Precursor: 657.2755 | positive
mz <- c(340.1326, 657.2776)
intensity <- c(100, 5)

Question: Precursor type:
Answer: [2M+Na]+
Question: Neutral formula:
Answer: C18H20FNO3
Question: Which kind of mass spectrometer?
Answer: Bruker timsTOF Pro 2
Question: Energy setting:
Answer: 20 eV
Question: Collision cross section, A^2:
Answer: 254.3
